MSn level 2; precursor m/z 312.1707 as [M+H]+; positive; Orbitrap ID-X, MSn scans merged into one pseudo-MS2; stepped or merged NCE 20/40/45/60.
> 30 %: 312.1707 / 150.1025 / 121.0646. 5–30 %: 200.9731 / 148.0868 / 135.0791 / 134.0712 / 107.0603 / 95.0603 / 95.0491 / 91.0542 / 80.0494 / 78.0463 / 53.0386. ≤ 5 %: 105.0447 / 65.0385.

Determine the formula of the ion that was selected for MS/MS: C18H22N3O2+
Identify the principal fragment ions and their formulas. 150.1025 C8H12N3+; 148.0868 C8H10N3+; 135.0791 C7H9N3+; 134.0712 C7H8N3+; 121.0646 C8H9O+; 107.0603 C6H7N2+; 80.0494 C5H6N+; 78.0463 C6H6+
What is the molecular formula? C18H21N3O2
Which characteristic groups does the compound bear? amide, methoxy, benzene ring, pyridine
Structure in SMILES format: COc1ccc(CCC(=O)N2CCNc3ncc(C)cc32)cc1
